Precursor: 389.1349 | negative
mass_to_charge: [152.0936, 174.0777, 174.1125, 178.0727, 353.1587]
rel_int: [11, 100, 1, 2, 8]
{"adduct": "[M+Cl]-", "neutral_mass": "354.1665", "candidate_formulas": "C15H18N10O (-2.8 ppm), C19H24F2O4 (+3.5 ppm), C12H27N4O6P (-3.7 ppm), C9H23ClF4N8 (-4.3 ppm); 28 CHNOPSFCl formulas within 5 ppm", "formula": "C15H18N10O", "smiles": "Cc1nnnn1-c1cccc(NC(=O)NC2CCc3nnnn3CC2)c1", "instrument": "Orbitrap ID-X", "collision_energy": "30% (normalized)"}
